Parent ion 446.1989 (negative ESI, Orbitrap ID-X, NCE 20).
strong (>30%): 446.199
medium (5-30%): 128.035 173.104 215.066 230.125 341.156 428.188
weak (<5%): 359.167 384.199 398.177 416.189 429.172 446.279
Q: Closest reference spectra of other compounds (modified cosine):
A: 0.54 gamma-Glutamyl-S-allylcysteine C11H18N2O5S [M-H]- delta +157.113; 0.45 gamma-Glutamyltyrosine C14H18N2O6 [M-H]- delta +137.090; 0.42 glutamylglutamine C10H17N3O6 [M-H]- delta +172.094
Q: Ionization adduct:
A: [M-H]-
Q: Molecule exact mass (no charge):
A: 447.2078
Q: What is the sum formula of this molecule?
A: C16H29N7O8
Q: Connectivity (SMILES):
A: NC(N)=NCCCC(N)C(=O)NCC(=O)NC(CCC(=O)O)C(=O)NC(CO)C(=O)O
Q: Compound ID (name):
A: Arg-gly-glu-ser
